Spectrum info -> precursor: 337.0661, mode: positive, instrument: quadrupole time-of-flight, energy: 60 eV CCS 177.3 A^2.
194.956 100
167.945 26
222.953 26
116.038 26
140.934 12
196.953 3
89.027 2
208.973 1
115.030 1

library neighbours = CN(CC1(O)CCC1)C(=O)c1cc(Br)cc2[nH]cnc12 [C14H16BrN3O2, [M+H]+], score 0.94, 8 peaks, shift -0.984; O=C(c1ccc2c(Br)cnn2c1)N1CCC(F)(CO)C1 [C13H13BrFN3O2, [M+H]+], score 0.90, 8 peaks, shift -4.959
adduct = [M+H]+
formula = C14H17BrN4O
smiles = CN(C(=O)c1cc(Br)cc2[nH]cnc12)C(CN)C1CC1
